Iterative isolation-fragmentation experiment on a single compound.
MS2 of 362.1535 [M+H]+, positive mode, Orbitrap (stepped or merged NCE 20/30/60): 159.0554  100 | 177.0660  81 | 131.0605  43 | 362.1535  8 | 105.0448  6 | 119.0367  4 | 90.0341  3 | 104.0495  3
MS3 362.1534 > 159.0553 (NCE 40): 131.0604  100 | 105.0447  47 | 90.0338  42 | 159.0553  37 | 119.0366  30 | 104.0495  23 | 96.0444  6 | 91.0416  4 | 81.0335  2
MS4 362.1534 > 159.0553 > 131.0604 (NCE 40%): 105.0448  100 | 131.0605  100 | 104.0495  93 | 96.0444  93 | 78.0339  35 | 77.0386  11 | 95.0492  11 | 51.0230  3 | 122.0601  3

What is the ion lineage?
C18H24N3O3S+ -(C9H17NO2S)-> C9H7N2O+ -(CO)-> C8H7N2+
{"formula": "C18H23N3O3S", "smiles": "C1CCCC2(C1)CN(C(=O)c1nc(C)n3ccccc13)CCS2(=O)=O"}
